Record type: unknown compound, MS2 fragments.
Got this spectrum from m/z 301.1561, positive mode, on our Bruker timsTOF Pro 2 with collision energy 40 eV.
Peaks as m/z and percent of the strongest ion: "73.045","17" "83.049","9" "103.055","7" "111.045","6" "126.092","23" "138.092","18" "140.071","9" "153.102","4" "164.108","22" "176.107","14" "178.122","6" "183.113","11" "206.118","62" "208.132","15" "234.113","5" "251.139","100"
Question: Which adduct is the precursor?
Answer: [M+H]+
Question: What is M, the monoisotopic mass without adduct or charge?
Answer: 300.1485
Question: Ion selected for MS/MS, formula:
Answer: C14H22FN2O4+
Question: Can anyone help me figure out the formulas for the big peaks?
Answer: 251.139 C13H19N2O3+; 206.118 C12H16NO2+; 138.092 C8H12NO+; 126.092 C7H12NO+; 73.045 C4H6F+
Question: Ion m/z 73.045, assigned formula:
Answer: C4H6F+
Question: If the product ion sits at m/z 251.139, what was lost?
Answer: CH3FO
Question: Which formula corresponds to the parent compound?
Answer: C14H21FN2O4
Question: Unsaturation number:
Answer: 5
Question: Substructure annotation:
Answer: amide, pyrrolidine
Question: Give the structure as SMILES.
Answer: NC(=O)C12CCOCC1CN(C(=O)C1(F)CCOCC1)C2
Question: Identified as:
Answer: (3aR,7aR)-2-(4-fluorooxane-4-carbonyl)-octahydropyrano[3,4-c]pyrrole-7a-carboxamide
